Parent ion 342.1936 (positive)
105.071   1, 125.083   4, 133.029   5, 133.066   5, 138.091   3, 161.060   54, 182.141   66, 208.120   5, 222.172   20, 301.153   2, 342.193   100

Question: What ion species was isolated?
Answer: [M+H]+
Question: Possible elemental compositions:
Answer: C12H25F2N5O4 (-3.3 ppm), C18H23N5O2 (+3.4 ppm), C10H28ClN9S (-4.0 ppm), C13H29FN3O4P (-4.8 ppm), C13H24ClN9 (+5.9 ppm); 31 CHNOPSFCl formulas within 10 ppm
Question: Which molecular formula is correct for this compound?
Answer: C18H23N5O2
Question: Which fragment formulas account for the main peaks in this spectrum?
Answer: 208.120 C9H14N5O+, 182.141 C8H16N5+, 161.060 C10H9O2+
Question: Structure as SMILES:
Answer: C=CCOc1ccccc1C(=O)N1CCN(c2nnc(C)n2C)CC1
Question: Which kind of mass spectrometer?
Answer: Bruker timsTOF Pro 2
Question: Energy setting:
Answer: 20 eV
Question: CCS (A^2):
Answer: 176.0
